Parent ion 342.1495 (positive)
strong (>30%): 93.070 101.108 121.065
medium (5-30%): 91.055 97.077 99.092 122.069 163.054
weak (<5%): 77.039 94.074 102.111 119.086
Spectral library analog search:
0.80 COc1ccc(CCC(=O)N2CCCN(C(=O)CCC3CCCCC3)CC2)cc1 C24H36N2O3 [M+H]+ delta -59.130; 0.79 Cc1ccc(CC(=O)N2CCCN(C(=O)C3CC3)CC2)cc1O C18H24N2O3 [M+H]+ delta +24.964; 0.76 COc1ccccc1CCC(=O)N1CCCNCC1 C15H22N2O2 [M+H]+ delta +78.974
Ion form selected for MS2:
[M+H]+
Identify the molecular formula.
C15H23N3O4S
What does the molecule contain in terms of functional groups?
carboxylic acid; tertiary amine; sulfonamide; benzene ring; piperazine
Molecular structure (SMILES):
Cc1ccc(C(CC(=O)O)NS(=O)(=O)N2CCN(C)CC2)cc1
Compound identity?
3-(4-methylphenyl)-3-{[(4-methylpiperazin-1-yl)sulfonyl]amino}propanoic acid
Instrument:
Bruker timsTOF Pro 2
Energy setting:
40 eV
CCS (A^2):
180.2
